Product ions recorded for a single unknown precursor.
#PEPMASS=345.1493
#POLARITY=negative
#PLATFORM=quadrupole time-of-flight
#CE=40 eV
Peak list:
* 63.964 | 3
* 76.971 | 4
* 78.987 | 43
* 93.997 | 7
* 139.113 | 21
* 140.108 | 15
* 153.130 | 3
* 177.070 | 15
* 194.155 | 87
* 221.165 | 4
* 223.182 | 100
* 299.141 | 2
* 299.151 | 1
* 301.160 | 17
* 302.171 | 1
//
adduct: [M-H]-
formula: C15H26N2O5S
rdbe: 4
smiles: CS(=O)(=O)N1CCC(NC(=O)C2(C(=O)O)CCCCCC2)CC1
name: 1-[(1-methanesulfonylpiperidin-4-yl)carbamoyl]cycloheptane-1-carboxylic acid
